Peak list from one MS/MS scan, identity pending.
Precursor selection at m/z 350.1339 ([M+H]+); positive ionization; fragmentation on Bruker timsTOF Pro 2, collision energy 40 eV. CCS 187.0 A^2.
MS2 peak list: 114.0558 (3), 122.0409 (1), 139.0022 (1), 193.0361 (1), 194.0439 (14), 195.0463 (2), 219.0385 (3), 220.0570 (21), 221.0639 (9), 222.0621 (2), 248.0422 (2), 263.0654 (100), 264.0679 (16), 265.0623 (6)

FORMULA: C17H20FN3O2S
SMILES: c1cc(F)ccc1-c1nc(C)c(C(C)NC(=O)N2CCOCC2)s1
